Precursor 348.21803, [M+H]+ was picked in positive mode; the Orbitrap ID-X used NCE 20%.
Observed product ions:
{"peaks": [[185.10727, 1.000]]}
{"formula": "C21H25N5", "precursor_ion": "C21H26N5+", "fragments": "185.10727 C12H13N2+", "name": "1-[(3,5-DIMETHYL-1-PHENYL-1H-PYRAZOL-4-YL)METHYL]-4-(PYRIDIN-2-YL)PIPERAZINE", "smiles": "Cc1nn(-c2ccccc2)c(C)c1CN1CCN(c2ccccn2)CC1"}
